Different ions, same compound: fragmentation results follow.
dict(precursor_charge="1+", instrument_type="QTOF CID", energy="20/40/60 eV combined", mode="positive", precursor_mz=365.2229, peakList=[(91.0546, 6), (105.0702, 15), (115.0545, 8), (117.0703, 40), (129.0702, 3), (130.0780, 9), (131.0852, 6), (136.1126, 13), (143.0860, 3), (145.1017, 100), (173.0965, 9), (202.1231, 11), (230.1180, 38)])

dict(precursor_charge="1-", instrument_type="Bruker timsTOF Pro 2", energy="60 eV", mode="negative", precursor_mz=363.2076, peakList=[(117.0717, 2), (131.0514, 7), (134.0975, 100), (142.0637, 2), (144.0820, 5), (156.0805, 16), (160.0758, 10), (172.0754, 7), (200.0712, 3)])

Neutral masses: 364.2156 from 365.2229 as [M+H]+, 364.2149 from 363.2076 as [M-H]-.
- Neutral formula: C23H28N2O2
- Exercise: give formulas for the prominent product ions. from the [M-H]- precursor, 172.0754 C11H10NO-; 160.0758 C10H10NO-; 156.0805 C11H10N-; 134.0975 C9H12N-; 131.0514 C9H7O-
- Candidate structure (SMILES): Cc1cccc(C2(C(=O)NCC(=O)Nc3c(C)cc(C)cc3C)CCC2)c1
- Give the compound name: 2-{[1-(3-methylphenyl)cyclobutyl]formamido}-N-(2,4,6-trimethylphenyl)acetamide
